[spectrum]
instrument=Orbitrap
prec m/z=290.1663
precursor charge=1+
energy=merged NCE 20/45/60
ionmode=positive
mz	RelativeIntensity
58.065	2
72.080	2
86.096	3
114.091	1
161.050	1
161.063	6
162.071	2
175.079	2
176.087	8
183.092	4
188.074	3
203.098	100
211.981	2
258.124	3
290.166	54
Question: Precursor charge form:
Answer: [M+H]+
Question: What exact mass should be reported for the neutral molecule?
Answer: 289.1590
Question: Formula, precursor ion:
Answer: C16H21FN3O+
Question: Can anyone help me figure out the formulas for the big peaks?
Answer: 203.098 C12H12FN2+, 183.092 C12H11N2+, 161.063 C10H8FN+
Question: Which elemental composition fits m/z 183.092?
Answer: C12H11N2+
Question: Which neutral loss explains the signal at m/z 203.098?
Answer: C4H9NO
Question: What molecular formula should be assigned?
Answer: C16H20FN3O
Question: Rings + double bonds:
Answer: 8
Question: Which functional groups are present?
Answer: amide; aniline nitrogen; benzene ring; pyridine; aryl fluoride
Question: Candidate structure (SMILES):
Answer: CCN(C)C(=O)C(C)Nc1cc(C)nc2ccc(F)cc12
